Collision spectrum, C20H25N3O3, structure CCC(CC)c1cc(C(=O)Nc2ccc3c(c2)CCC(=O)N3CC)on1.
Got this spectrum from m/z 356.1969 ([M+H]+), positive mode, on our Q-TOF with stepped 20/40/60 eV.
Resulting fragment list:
# Large (over 30%)
356.1972, 140.1074
# Medium (5 to 30%)
286.1182, 217.0977, 191.1184, 190.1107, 189.0665, 163.0861, 162.0793, 161.0715, 138.0920, 133.0763
CCS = 203.5
